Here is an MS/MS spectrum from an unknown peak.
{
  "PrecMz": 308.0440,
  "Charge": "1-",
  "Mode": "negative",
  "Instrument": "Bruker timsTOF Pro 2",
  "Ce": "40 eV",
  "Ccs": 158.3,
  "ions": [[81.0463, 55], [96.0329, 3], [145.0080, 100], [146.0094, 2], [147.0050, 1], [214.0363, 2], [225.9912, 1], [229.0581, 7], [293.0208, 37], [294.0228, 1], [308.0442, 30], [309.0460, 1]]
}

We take [M-H]-, so the intact neutral weighs 308.0440 + 1.0073 = 309.0513 Da.
Formula: C9H10F3N5O2S, +1.8 ppm, RDBE 6 (one of 66 candidates at 10 ppm).
Subformula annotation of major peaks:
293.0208 C8H6F3N5O2S-, loss of a methyl radical (CH3)
145.0080 C4H5N2O2S-, loss of C5H4F3N3
81.0463 C4H5N2-, loss of C5H4F3N3O2S
Likely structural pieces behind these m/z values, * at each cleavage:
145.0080 *S(=O)(=O)c1cn(C)cn1
81.0463 *c1cn(C)cn1
Verdict: Cn1cnc(S(=O)(=O)Nc2cn(C)nc2C(F)(F)F)c1 (formula C9H10F3N5O2S).
